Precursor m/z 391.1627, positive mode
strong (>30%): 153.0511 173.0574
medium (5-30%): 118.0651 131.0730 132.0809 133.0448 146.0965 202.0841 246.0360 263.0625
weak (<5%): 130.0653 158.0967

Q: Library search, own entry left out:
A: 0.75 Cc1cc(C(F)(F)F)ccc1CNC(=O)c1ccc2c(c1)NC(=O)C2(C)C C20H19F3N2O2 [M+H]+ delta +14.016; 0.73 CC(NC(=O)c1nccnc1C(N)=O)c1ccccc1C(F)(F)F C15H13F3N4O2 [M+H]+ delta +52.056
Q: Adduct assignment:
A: [M+H]+
Q: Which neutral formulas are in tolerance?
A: C21H21F3N2O2 (-0.2 ppm), C19H26N4OS2 (+1.6 ppm), C14H21F3N8S (-2.0 ppm), C17H33Cl2FO2S (-2.1 ppm); 60 CHNOPSFCl formulas within 5 ppm
Q: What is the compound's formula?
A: C21H21F3N2O2
Q: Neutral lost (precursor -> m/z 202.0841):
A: C11H11NO2
Q: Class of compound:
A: Organoheterocyclic compounds > Benzoxazines
Q: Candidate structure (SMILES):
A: O=C1Nc2ccccc2C2(CCN(CCc3ccc(C(F)(F)F)cc3)CC2)O1
Q: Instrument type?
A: Orbitrap ID-X
Q: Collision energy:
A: 60% (normalized)
